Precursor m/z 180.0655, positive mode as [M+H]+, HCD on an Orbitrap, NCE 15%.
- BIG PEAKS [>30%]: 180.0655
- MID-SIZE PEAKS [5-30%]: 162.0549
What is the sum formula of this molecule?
C9H9NO3
Fragmentation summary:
162.0549 C9H8NO2+
Compound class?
Organoheterocyclic compounds / Pyridines and derivatives
Present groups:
carboxylic acid; pyridine
Which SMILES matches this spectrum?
O=C(O)c1cc2c([nH]c1=O)CCC2
